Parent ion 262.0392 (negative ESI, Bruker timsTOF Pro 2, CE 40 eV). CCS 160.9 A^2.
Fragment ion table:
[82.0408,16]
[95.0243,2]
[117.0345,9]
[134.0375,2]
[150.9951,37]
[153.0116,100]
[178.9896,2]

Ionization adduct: [M-H]-
Anyone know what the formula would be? C12H10ClN3O2
Translate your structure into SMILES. O=C(Nc1cn[nH]c1)C1Cc2cc(Cl)ccc2O1
